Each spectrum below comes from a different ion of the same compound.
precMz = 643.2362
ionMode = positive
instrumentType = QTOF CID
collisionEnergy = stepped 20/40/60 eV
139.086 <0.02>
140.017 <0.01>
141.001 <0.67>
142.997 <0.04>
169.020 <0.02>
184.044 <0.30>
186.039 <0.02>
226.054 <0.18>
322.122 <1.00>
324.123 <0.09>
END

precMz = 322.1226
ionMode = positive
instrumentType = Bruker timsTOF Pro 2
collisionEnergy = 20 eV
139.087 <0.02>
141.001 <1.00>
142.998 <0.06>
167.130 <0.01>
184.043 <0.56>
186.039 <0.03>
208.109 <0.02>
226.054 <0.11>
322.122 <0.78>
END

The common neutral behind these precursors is 321.1145 from 643.2362 as [2M+H]+; 321.1153 from 322.1226 as [M+H]+.
1. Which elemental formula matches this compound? C15H19N3O3S
2. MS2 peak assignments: from the [2M+H]+ precursor, 322.122 C15H20N3O3S+, 226.054 C10H12NO3S+, 184.044 C8H10NO2S+, 141.001 C6H5O2S+
3. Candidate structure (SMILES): COc1ccsc1C(=O)N1CCOCC1c1c(C)n[nH]c1C
